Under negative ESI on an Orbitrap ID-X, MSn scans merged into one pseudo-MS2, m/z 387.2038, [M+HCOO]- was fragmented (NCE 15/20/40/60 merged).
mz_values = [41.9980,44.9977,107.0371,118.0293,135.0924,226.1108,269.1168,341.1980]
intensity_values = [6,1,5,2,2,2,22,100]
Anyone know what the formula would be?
C19H26N4O2
The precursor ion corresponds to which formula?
C20H27N4O4-
Which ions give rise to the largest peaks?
341.1980 C19H25N4O2-; 41.9980 CNO-
Neutral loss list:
CH2O2 (formic acid from the adduct) to 341.1980
SMILES:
CN(C)CCOc1ccc(NC(=O)c2n[nH]c3c2CCCCC3)cc1
